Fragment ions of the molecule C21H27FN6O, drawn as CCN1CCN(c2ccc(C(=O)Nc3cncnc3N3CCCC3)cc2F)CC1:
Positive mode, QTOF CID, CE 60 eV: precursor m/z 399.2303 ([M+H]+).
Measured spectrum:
123.025 100 C7H4FO+
235.125 84 C13H16FN2O+
164.051 59 C9H7FNO+
151.079 57 C9H10FN+
192.105 49 C11H13FN2+
191.095 44
178.090 31 C10H11FN2+
109.063 29
112.099 28 C6H12N2+
137.063 28 C8H8FN+
149.046 23 C6H5N4O+
136.033 21
98.096 21 C6H12N+
177.082 18 C10H10FN2+
207.093 16 C11H12FN2O+
149.064 15 C9H8FN+
136.074 15
109.045 14 C7H6F+
136.055 14 C8H7FN+
164.076 11
Ion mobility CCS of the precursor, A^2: 208.4
